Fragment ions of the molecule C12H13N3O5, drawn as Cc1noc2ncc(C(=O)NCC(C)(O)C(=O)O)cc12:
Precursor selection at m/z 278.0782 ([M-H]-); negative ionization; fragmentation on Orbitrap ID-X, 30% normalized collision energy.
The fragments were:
+ [0-5%]	133.041 [C7H5N2O-]	174.030 [C8H4N3O2-]	216.077 [C11H10N3O2-]	260.067 [C12H10N3O4-]
++ [5-30%]	41.998 [CNO-]	98.024 [C4H4NO2-]	119.024 [C6H3N2O-]	134.012	146.011 [C7H2N2O2-]	162.030 [C7H4N3O2-]	177.030	202.025 [C9H4N3O3-]	245.043 [C11H7N3O4-]
+++ [30-100%]	176.046 [C8H6N3O2-]	217.048 [C10H7N3O3-]	232.072 [C11H10N3O3-]	278.078 [C12H12N3O5-]
